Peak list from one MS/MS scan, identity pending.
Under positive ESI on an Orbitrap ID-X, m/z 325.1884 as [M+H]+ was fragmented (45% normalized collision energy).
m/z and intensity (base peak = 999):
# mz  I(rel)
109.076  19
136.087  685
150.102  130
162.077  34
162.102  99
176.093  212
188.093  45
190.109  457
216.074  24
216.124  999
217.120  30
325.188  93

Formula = C16H20N8
Smiles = CCn1cnc2c(N3CCN(c4ccnc(C)n4)CC3)ncnc21
